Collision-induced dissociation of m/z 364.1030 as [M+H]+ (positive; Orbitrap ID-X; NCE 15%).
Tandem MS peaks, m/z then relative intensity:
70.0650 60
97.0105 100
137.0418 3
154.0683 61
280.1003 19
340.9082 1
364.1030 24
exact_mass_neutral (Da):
363.0963
Annotate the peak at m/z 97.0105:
C5H5S+
Chemical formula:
C18H21NO3S2
Elucidated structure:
CS(=O)(=O)c1ccc(CCC(=O)N(Cc2ccsc2)C2CC2)cc1
